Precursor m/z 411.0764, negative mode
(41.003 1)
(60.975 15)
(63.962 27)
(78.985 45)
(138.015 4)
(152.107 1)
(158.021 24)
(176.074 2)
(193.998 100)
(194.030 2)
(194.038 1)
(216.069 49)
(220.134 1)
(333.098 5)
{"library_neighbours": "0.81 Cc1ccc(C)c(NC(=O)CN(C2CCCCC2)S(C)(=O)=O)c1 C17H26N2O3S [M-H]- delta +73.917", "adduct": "[M-H]-", "formula": "C16H20ClF3N2O3S", "precursor_ion": "C16H19ClF3N2O3S-", "fragments": "333.098 C15H17ClF3N2O-; 216.069 C9H14NO3S-; 193.998 C7H4ClF3N-; 78.985 CH3O2S-; 63.962 O2S-; 60.975 CHOS-", "groups": "amide, sulfonamide, benzene ring, trifluoromethyl, aryl chloride", "smiles": "CS(=O)(=O)N(CC(=O)Nc1cc(C(F)(F)F)ccc1Cl)C1CCCCC1", "instrument": "Orbitrap ID-X", "collision_energy": "60% (normalized)"}
